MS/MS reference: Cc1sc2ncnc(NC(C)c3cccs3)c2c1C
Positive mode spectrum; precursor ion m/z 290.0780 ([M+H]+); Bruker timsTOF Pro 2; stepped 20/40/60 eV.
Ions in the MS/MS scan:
high (above 30% of base peak)	180.0595 [C8H10N3S+]	111.0265 [C6H7S+]
mid (5-30%)	163.0329 [C8H7N2S+]	290.0784 [C14H16N3S2+]	77.0382
low (below 5%)	136.0216	67.0537
